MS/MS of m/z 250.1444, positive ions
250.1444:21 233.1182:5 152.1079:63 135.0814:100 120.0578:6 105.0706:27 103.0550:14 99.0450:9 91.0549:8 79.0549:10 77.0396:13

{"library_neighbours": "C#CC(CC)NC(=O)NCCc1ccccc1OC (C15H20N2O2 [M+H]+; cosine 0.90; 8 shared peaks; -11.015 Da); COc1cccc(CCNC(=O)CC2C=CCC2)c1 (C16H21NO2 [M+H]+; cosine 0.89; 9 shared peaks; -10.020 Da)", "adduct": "[M+H]+", "candidate_formulas": "C14H19NO3 (+2.5 ppm), C12H21F2NS (+3.4 ppm), C8H20N5O2P (+6.7 ppm), C12H16FN5 (-7.4 ppm), C7H16FN7O2 (+8.7 ppm); 8 CHNOPSFCl formulas within 10 ppm", "formula": "C14H19NO3", "fragments": "152.1079 C9H14NO+, 135.0814 C9H11O+, 105.0706 C8H9+, 103.0550 C8H7+, 99.0450 C5H7O2+, 91.0549 C7H7+, 79.0549 C6H7+, 77.0396 C6H5+", "name": "N-[2-(3-methoxyphenyl)ethyl]oxolane-3-carboxamide", "smiles": "COc1cccc(CCNC(=O)C2CCOC2)c1", "instrument": "Bruker timsTOF Pro 2", "collision_energy": "stepped 20/40/60 eV", "ccs": "156.9"}
